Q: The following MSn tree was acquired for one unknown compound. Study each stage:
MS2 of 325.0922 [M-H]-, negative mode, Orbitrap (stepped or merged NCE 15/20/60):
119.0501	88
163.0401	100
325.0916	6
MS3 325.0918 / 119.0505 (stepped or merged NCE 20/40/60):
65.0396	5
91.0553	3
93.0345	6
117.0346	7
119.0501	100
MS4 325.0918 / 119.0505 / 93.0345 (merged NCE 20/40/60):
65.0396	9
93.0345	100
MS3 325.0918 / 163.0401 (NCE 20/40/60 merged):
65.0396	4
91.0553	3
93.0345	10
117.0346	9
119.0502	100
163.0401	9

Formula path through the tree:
C15H17O8-, minus C7H10O7 gives C8H7O-, minus C2H2 gives C6H5O-
C15H17O8-, minus C6H10O5 gives C9H7O3-
formula: C15H18O8
class: Carbohydrates and carbohydrate conjugates
smiles: O=C(O)C=Cc1ccccc1OC1OC(CO)C(O)C(O)C1O
name: Melilotoside
